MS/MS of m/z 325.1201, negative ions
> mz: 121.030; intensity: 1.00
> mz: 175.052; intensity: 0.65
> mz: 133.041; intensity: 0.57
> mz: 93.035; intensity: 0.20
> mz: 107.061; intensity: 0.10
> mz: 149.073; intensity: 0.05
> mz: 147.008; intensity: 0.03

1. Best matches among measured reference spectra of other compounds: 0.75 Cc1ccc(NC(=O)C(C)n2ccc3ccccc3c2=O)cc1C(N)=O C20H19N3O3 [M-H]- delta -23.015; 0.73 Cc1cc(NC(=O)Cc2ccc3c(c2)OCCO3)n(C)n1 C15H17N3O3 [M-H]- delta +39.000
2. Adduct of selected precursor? [M-H]-
3. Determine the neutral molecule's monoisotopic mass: 326.1267
4. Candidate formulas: C18H24ClFS (+0.8 ppm), C19H14N6 (-1.9 ppm), C18H18N2O4 (+2.2 ppm), C13H18F4N2O3 (+6.2 ppm), C8H20Cl2N10 (+7.5 ppm); 55 CHNOPSFCl formulas within 10 ppm
5. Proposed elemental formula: C18H18N2O4
6. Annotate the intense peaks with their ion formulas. 175.052 C9H7N2O2-; 133.041 C7H5N2O-; 121.030 C7H5O2-
7. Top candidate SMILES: CC(=O)Nc1cccc(NC(=O)Cc2ccc3c(c2)OCCO3)c1
8. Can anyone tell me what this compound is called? 2-(2,3-dihydro-1,4-benzodioxin-6-yl)-N-(3-acetamidophenyl)acetamide
9. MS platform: Bruker timsTOF Pro 2
10. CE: 40 eV
11. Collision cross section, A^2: 187.1
